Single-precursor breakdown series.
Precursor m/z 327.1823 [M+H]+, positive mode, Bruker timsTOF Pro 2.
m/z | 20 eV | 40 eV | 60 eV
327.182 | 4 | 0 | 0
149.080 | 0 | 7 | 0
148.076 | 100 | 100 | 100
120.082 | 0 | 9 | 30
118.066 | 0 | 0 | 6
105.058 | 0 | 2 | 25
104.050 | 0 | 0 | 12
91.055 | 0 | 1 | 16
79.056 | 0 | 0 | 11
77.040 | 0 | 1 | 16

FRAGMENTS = 148.076 C9H10NO+; 120.082 C8H10N+; 105.058 C7H7N+; 104.050 C7H6N+; 91.055 C7H7+; 79.056 C6H7+; 77.040 C6H5+
FORMULA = C18H22N4O2
SMILES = CN(C)c1ccc(C(=O)NCc2cc(=O)[nH]c(C3CCC3)n2)cc1
